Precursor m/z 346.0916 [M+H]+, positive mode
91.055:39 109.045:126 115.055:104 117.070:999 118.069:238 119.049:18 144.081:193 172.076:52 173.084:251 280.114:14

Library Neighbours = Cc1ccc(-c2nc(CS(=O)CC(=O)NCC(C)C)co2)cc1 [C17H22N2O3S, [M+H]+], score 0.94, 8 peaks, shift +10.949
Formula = C18H16FNO3S
Fragments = 109.045 C7H6F+, 91.055 C7H7+
Smiles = Cc1ccc(-c2nc(CS(=O)(=O)Cc3cccc(F)c3)co2)cc1
Instrument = Bruker timsTOF Pro 2
Collision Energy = 40 eV
Ccs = 175.6
